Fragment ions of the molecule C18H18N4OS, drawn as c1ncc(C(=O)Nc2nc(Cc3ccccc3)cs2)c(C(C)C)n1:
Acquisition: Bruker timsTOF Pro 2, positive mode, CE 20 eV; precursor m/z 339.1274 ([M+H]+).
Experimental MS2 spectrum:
intense: 191.065 [C10H11N2S+] 339.128 [C18H19N4OS+]
moderate: 149.072 [C8H9N2O+] 322.102 [C18H16N3OS+]
Collision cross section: 187.2
